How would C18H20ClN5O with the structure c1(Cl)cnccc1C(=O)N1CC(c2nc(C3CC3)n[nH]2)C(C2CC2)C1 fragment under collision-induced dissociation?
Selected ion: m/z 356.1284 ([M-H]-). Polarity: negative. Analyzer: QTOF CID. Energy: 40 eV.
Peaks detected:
mz_array = [188.120, 356.130, 243.126, 186.102, 121.064, 172.088, 215.130, 147.080, 200.119, 111.996, 171.080, 175.062]
intensity_array = [100, 56, 22, 22, 19, 13, 8, 6, 6, 5, 4, 2]
ion = ["C11H14N3-", "C18H19ClN5O-", "C13H15N4O-", "C11H12N3-", "C8H9O-", "C10H10N3-", "C12H15N4-", "", "C12H14N3-", "C5H3ClN-", "", "C8H7N4O-"]
Collision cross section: 189.1
